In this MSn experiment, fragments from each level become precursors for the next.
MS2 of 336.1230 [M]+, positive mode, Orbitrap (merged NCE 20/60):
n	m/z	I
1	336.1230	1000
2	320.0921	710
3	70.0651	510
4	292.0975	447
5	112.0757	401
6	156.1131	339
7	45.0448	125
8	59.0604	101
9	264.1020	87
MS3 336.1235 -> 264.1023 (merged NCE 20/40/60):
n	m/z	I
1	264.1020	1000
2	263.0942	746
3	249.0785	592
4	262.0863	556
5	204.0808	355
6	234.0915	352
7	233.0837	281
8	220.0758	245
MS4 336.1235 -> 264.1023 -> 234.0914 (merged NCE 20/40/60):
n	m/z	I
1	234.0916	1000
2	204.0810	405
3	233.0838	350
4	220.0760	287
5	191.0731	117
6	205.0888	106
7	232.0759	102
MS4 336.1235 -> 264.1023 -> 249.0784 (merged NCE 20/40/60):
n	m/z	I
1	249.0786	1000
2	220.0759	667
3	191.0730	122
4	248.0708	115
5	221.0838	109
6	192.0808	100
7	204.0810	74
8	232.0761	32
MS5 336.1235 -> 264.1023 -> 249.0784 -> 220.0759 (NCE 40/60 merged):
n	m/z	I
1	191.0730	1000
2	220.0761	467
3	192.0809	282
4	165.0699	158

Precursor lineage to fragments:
C20H18NO4+ -(C3H4O2)-> C17H14NO2+ -(CH2O)-> C16H12NO+
C20H18NO4+ -(C3H4O2)-> C17H14NO2+ -(CH3)-> C16H11NO2+ -(CHO)-> C15H10NO+
{"formula": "C20H18NO4+", "np_class": "Alkaloids; Tyrosine alkaloids; Protoberberine alkaloids", "smiles": "COc1cc2c(cc1OC)-c1cc3ccc4c(c3c[n+]1CC2)OCO4", "name": "Epiberberine"}
